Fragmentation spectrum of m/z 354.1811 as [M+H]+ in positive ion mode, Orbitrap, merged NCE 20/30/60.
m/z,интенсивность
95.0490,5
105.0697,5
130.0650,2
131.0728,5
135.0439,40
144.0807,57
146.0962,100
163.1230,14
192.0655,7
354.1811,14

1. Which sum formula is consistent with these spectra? C20H23N3O3
2. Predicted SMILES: COc1ccccc1C(=O)NCC(=O)NC1CN(C)Cc2ccccc21
